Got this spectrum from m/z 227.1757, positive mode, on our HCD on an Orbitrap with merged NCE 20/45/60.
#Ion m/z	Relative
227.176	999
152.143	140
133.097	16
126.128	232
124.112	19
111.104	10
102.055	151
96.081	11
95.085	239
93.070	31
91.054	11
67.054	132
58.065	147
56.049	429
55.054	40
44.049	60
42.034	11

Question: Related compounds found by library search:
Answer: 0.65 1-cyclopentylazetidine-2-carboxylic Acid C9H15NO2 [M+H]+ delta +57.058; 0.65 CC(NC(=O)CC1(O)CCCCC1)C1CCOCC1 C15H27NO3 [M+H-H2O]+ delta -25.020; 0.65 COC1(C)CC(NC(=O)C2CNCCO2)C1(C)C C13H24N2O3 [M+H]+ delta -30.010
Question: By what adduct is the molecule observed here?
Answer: [M+H]+
Question: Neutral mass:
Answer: 226.1681
Question: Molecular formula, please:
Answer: C12H22N2O2
Question: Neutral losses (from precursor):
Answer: C2H5NO2 (glycine) to 152.143
Question: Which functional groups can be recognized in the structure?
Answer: carboxylic acid, tertiary amine, piperazine
Question: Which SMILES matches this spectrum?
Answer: CN1CCN(CC(=O)O)C2(CCCCC2)C1
